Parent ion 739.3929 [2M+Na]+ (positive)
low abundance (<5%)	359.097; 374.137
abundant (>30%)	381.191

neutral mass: 358.2005
formula: C19H26N4O3
instrument: Bruker timsTOF Pro 2
collision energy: 40 eV
ccs: 263.1
